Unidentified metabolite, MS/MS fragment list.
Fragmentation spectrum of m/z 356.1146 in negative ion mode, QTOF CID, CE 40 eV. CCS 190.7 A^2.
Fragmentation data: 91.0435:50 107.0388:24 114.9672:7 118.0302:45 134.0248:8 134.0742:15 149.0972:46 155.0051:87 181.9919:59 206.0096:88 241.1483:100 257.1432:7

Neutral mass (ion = [M-H]-): 356.1146 + 1.0073 = 357.1219 Da.
Q: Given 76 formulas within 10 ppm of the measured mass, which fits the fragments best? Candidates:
C17H21F2NO3S +2.4 ppm, 100%
C12H17ClFN9O -2.8 ppm, 99%
C17H24FNO2S2 -3.8 ppm, 89%
The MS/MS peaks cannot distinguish C17H21F2NO3S from C12H17ClFN9O. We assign C17H21F2NO3S (+2.4 ppm error, RDBE 7).
How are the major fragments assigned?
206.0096 C7H6F2NO2S-, loss of C10H14O
181.9919 C7H4NO3S-, loss of C10H16F2
155.0051 C6H5NO2S-, loss of C11H15F2O
149.0972 C10H13O-, loss of C7H7F2NO2S
134.0742 C9H10O-, loss of C8H10F2NO2S
118.0302 C7H4NO-, loss of C10H16F2O2S
114.9672 CHF2O2S-, loss of C16H19NO
Structural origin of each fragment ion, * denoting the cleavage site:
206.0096 *Nc1ccc(S(=O)(=O)C(F)F)cc1
181.9919 *C(=O)Nc1ccc(S(*)(=O)=O)cc1
155.0051 *Nc1ccc(S(*)(=O)=O)cc1
149.0972 *C(=O)C1C(C=C(C)C)C1(C)C
The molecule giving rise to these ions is O=S(=O)(c1ccc(NC(=O)C2C(C=C(C)C)C2(C)C)cc1)C(F)F (C17H21F2NO3S).
